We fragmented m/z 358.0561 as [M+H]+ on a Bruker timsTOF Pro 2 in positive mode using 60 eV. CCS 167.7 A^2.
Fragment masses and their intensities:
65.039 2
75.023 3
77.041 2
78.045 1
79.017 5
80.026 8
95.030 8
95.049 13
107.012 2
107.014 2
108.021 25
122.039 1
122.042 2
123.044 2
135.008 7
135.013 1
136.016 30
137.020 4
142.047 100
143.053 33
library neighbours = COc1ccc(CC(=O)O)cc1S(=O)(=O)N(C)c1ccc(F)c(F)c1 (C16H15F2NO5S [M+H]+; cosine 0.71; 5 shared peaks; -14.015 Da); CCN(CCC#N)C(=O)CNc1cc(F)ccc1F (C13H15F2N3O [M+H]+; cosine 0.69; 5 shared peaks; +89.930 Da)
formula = C15H13F2NO5S
fragments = 142.047 C7H6F2N+, 136.016 C7H4O3+, 135.008 C7H3O3+, 95.049 C6H7O+, 95.030 C6H4F+, 75.023 C6H3+
smiles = COc1ccc(S(=O)(=O)N(C)c2c(F)cccc2F)cc1C(=O)O
